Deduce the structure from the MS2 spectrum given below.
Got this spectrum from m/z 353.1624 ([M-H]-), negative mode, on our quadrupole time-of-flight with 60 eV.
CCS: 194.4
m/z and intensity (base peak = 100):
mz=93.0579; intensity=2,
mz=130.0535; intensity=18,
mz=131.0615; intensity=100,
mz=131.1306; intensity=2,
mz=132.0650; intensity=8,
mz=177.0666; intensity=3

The [M-H]- assignment implies a neutral mass of 353.1624 + 1.0073 = 354.1697 Da.
10 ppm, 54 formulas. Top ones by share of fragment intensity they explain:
C12H22N10OS -0.6 ppm, 100%
C19H22N4O3 +1.4 ppm, 100%
C16H23FN4O4 -1.9 ppm, 100%
C17H27N2O4P -3.3 ppm, 100%
Coverage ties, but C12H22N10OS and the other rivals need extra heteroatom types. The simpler C19H22N4O3 is right (+1.4 ppm; RDBE 11).
Assign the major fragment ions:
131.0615 C8H7N2-, loss of C11H14N2O3
130.0535 C8H6N2-, loss of C11H15N2O3
Possible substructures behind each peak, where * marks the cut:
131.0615 *n1c(C)nc2ccccc21
130.0535 *n1c(C)nc2ccccc21
Correct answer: COC(=O)c1c(C)[nH]c(C(=O)NCCn2c(C)nc3ccccc32)c1C with formula C19H22N4O3
